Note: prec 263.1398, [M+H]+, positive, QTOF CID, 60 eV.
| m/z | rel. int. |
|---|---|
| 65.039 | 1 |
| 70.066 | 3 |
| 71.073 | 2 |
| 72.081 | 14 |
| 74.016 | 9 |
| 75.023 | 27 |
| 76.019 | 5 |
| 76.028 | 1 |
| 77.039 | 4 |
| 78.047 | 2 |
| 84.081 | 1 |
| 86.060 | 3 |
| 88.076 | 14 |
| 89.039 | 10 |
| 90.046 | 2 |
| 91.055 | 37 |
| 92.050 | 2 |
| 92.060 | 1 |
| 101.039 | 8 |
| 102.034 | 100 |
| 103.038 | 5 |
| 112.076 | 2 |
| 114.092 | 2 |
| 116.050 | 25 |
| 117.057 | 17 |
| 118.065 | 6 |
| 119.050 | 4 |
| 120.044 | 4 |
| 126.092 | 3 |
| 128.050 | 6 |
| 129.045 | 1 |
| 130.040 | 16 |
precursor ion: C14H19N2O3+
fragments: 130.040 C9H6O+, 117.057 C8H7N+, 116.050 C8H6N+, 102.034 C7H4N+, 91.055 C7H7+, 88.076 C4H10NO+, 75.023 C6H3+, 72.081 C4H10N+
formula: C14H18N2O3
smiles: C(=O)(C(C)Oc1cccc(C#N)c1)N(C)C(C)CO
name: 2-(3-cyanophenoxy)-N-[(2S)-1-hydroxypropan-2-yl]-N-methylpropanamide
